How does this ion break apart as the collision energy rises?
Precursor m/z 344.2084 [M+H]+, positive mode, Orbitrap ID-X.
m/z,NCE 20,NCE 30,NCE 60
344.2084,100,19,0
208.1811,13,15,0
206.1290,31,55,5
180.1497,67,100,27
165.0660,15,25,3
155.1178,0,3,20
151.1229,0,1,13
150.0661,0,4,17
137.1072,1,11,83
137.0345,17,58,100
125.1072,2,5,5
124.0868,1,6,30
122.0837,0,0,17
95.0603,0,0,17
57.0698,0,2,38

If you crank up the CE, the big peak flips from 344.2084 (C18H26N5O2+) to 137.0345 (C6H5N2O2+).
Determine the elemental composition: C18H25N5O2. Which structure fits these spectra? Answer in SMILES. CCOc1ncccc1NC(=O)N1CCn2nc(C(C)(C)C)cc2C1.
